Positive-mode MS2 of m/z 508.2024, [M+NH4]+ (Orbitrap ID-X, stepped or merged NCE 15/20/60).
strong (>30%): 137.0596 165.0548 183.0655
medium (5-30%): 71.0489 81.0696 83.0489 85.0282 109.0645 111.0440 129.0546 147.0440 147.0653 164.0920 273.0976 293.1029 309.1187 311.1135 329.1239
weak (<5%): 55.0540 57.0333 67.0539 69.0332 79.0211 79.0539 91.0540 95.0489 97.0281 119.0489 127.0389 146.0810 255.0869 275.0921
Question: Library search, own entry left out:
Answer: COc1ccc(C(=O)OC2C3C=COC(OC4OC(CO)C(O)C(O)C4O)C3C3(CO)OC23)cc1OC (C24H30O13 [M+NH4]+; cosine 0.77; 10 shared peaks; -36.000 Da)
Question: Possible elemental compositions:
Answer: C21H30O13 (-0.1 ppm), C18H37Cl2N4O3PS (-3.1 ppm), C21H27ClN8O2S (+4.0 ppm); 186 CHNOPSFCl formulas within 5 ppm
Question: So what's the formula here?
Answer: C21H30O13
Question: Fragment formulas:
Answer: 293.1029 C15H17O6+; 183.0655 C9H11O4+; 165.0548 C9H9O3+; 137.0596 C8H9O2+; 129.0546 C6H9O3+; 109.0645 C7H9O+; 85.0282 C4H5O2+; 81.0696 C6H9+
